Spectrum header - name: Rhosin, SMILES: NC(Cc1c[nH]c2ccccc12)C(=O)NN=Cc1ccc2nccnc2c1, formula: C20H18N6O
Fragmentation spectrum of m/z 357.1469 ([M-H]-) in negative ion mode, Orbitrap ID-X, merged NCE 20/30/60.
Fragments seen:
41.9982 (4, CNO-), 71.0248 (10, C2H3N2O-), 117.0456 (3), 143.0614 (48), 144.0566 (5), 157.0771 (3, C10H9N2-), 161.0721 (3), 171.0676 (100, C9H7N4-), 186.0559 (2), 202.0985 (9, C11H12N3O-), 228.0888 (32, C11H10N5O-), 321.0874 (8), 357.1459 (64, C20H17N6O-)
